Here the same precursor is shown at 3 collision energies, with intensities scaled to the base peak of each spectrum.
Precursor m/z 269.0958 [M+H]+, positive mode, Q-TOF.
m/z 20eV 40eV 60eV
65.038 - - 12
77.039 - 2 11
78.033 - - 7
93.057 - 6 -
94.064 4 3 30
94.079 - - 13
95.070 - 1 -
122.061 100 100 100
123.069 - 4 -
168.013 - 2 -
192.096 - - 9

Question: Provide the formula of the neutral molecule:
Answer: C12H16N2O3S
Question: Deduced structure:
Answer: Cc1ccc(C(=O)NC2(C(=O)O)CCSC2)n1C
